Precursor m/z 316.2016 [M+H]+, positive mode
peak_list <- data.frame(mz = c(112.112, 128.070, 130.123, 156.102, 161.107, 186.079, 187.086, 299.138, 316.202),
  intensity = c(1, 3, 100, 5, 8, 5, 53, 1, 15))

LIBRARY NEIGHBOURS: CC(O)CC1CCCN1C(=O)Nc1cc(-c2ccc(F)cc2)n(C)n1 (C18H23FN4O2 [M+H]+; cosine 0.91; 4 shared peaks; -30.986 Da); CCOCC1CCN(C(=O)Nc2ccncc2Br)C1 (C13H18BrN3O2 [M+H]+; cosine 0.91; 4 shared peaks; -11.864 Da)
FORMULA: C18H25N3O2
FRAGMENTS: 187.086 C11H11N2O+, 161.107 C10H13N2+, 130.123 C7H16NO+
RDBE: 8
SMILES: c12ccccc1c(NC(=O)N1CCCCC1CCO)cn2CC
INSTRUMENT: Orbitrap ID-X
COLLISION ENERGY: NCE 20%
